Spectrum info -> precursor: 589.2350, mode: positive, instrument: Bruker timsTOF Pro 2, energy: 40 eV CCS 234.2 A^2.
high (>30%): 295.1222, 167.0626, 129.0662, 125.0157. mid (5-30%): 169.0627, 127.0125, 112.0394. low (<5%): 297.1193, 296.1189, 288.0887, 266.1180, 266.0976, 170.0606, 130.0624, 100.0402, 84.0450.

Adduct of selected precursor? [2M+H]+
Neutral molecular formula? C15H19ClN2O2
Structural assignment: CC(C)C(NC(=O)C1CNC(=O)C1)c1ccccc1Cl
